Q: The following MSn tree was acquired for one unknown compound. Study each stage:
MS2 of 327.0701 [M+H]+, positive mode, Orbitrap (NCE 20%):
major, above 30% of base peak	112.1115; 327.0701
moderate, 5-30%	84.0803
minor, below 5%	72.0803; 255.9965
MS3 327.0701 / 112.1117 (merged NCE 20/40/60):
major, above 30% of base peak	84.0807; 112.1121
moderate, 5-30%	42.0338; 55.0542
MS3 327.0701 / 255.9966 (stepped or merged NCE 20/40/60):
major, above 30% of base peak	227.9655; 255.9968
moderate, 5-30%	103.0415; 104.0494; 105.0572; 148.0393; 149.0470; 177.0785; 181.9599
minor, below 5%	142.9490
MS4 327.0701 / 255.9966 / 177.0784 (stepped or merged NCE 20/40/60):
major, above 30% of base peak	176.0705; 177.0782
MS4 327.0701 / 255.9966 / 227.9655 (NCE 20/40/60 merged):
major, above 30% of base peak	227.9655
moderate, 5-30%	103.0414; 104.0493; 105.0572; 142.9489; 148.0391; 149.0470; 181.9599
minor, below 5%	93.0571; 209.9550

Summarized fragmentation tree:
C14H20BrN2O2+, minus C7H6BrNO2 gives C7H14N+
C14H20BrN2O2+, minus C4H9N gives C10H11BrNO2+, minus Br gives C10H11NO2+
C14H20BrN2O2+, minus C4H9N gives C10H11BrNO2+, minus C2H4 gives C8H7BrNO2+
{"formula": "C14H19BrN2O2", "smiles": "O=C(O)c1cc(Br)cc(NCCCN2CCCC2)c1"}
